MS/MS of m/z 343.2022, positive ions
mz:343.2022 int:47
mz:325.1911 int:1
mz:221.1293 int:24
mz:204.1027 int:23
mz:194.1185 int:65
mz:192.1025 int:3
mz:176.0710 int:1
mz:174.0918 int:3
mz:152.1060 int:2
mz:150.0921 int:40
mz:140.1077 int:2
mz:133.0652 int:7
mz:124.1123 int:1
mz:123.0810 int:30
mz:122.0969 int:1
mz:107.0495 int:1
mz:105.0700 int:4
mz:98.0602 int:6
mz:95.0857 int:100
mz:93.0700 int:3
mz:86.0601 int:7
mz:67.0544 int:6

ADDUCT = [M+H]+
NEUTRAL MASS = 342.1943
FORMULA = C20H26N2O3
FRAGMENTS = 221.1293 C12H17N2O2+; 204.1027 C12H14NO2+; 194.1185 C11H16NO2+; 150.0921 C9H12NO+; 133.0652 C9H9O+; 123.0810 C8H11O+; 95.0857 C7H11+; 86.0601 C4H8NO+
SMILES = O=C(NCCC(=O)N1CCOc2ccccc2C1)C1CC2CCC1C2
NAME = N-[3-oxo-3-(2,3,4,5-tetrahydro-1,4-benzoxazepin-4-yl)propyl]bicyclo[2.2.1]heptane-2-carboxamide
INSTRUMENT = Bruker timsTOF Pro 2
COLLISION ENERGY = 20/40/60 eV combined
CCS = 184.4
